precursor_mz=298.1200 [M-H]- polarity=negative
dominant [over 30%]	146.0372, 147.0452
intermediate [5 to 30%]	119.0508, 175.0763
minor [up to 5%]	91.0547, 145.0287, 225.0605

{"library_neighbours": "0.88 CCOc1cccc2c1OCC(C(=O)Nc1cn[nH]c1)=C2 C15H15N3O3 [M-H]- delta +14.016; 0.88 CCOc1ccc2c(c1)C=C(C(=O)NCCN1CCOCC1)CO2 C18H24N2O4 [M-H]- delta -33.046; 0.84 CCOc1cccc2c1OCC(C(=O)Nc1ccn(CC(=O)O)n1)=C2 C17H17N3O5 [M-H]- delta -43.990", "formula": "C16H17N3O3", "smiles": "O=C(Nc1cnn(C)c1)C1=Cc2cccc(OCC)c2OC1", "instrument": "Bruker timsTOF Pro 2", "collision_energy": "40 eV", "ccs": "188.2"}
